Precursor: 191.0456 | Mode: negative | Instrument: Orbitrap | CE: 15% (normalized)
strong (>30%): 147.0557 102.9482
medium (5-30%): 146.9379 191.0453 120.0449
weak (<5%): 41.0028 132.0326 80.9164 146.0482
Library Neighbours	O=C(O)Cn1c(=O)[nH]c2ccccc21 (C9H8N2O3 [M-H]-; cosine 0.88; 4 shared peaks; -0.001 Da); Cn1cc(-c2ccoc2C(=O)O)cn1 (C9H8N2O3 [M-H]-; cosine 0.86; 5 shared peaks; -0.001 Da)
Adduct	[M-H]-
Neutral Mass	192.0535
Candidate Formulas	C7H10F2N2S (-2.1 ppm), C9H8N2O3 (-3.2 ppm)
Formula	C9H8N2O3
Precursor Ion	C9H7N2O3-
Fragments	147.0557 C8H7N2O-; 132.0326 C7H4N2O-
